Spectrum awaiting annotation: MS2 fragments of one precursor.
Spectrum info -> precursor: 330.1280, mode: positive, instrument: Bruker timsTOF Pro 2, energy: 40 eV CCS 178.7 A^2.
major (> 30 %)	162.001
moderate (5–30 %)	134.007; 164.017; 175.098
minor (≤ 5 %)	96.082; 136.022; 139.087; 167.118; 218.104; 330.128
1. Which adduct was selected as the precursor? [M+H]+
2. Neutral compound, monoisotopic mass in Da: 329.1198
3. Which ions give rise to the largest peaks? 167.118 C9H15N2O+, 164.017 C8H6NOS+, 162.001 C8H4NOS+, 134.007 C7H4NS+
4. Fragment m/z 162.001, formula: C8H4NOS+
5. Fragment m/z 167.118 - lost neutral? C8H5NOS
6. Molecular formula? C17H19N3O2S
7. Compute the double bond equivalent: 10
8. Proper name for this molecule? 2-methyl-8-{thieno[3,2-b]pyridine-6-carbonyl}-2,8-diazaspiro[4.5]decan-1-one
9. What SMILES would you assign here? CN1CCC2(CCN(C(=O)c3cnc4ccsc4c3)CC2)C1=O
